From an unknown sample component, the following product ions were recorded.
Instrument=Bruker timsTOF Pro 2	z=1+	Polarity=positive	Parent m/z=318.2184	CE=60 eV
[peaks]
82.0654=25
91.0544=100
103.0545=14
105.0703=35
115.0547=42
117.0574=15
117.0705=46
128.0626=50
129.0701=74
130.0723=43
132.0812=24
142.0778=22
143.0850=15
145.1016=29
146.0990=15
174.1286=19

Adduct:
[M+H]+
State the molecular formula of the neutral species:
C18H27N3O2
Write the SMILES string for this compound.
NCC1(c2ccccc2)CCN(C(=O)NC2CCCOC2)CC1
